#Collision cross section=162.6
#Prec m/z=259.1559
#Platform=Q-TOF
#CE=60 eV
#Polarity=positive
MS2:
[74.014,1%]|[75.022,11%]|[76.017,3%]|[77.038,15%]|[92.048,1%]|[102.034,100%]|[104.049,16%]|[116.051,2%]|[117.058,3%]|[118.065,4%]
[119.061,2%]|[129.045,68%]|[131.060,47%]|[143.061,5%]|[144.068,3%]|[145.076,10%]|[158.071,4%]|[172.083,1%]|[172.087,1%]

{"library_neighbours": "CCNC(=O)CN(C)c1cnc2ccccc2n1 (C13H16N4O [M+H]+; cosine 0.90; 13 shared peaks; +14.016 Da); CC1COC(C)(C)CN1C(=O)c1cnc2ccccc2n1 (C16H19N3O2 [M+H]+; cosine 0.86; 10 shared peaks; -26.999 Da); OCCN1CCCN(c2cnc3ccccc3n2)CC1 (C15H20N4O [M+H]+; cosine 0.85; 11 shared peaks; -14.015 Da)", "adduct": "[M+H]+", "formula": "C14H18N4O", "smiles": "CC(C)NC(=O)CN(C)c1cnc2ccccc2n1"}
